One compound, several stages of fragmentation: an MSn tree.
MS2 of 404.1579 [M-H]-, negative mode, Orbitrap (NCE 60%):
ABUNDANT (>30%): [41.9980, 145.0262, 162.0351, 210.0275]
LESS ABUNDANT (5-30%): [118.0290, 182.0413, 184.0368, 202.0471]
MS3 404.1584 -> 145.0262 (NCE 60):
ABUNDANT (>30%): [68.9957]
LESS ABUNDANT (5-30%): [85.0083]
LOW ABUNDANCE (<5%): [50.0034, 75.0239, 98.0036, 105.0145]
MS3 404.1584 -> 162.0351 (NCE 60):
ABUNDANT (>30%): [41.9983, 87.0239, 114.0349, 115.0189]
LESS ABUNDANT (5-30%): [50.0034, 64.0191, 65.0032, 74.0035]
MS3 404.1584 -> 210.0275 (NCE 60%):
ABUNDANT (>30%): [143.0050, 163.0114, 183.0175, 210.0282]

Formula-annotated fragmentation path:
C21H21F3N3O2- -(C14H17N3O2)-> C7H4F3-
FORMULA: C21H22F3N3O2
SMILES: C(F)(F)(F)c1cccc(C(=O)NCC(=O)NC2CCN(Cc3ccccc3)C2)c1
